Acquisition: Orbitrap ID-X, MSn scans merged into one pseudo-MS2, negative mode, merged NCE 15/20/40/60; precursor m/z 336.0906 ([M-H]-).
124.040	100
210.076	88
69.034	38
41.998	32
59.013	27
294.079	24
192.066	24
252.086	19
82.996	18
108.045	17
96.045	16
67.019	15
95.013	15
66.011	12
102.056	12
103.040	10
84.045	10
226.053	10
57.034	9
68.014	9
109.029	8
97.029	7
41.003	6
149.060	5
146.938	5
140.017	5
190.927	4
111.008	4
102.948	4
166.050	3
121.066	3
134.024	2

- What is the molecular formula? C16H19NO5S
- SMILES: CC(=O)OC(C)(C)C(=O)NCC(O)(c1ccco1)c1cccs1
